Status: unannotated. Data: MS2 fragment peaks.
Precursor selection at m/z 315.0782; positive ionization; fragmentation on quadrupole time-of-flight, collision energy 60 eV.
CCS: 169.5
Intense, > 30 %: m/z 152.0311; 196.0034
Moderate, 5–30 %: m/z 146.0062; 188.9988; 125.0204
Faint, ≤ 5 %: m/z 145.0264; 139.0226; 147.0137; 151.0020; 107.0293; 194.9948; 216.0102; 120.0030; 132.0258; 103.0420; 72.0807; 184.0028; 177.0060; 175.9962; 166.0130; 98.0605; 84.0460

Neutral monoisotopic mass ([M+H]+): 315.0782 - 1.0073 = 314.0709 Da
Of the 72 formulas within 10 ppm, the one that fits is C14H13F3N2OS (+2.7 ppm, RDBE 8).
Reading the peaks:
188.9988 C8H4F3S+, loss of C6H10N2O
152.0311 C8H4F2N+, loss of C6H10FNOS
147.0137 C8H5NS+, loss of C6H9F3NO
146.0062 C8H4NS+, loss of C6H10F3NO
145.0264 C7H4F3+, loss of C7H10N2OS
Each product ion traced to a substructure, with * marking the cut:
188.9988 *CSc1ccc(*)c(C(F)(F)F)c1
147.0137 *CSc1ccc(C#N)c(*)c1
146.0062 *CSc1ccc(C#N)c(*)c1
145.0264 *c1ccc(*)c(C(F)(F)F)c1
Solution: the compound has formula C14H13F3N2OS and SMILES N#Cc1ccc(SCC(=O)NCC2CC2)cc1C(F)(F)F.
